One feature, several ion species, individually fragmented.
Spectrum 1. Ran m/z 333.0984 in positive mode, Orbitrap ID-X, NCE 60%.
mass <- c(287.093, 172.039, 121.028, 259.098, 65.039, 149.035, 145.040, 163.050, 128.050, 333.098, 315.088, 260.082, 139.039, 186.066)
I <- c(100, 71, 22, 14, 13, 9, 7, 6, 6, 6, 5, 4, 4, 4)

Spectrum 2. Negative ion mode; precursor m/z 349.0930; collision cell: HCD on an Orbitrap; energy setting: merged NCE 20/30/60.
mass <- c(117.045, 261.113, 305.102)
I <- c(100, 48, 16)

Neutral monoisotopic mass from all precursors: 350.1017 from 333.0984 as [M+H-H2O]+, 350.1003 from 349.0930 as [M-H]-.
- What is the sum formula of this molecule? C18H14N4O4
- What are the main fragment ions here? from the [M+H-H2O]+ precursor, 315.088 C18H11N4O2+; 287.093 C17H11N4O+; 259.098 C16H11N4+; 186.066 C10H8N3O+; 121.028 C7H5O2+
- Tentative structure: O=C(O)c1cccc(Nc2ccnc(Nc3ccccc3C(=O)O)n2)c1
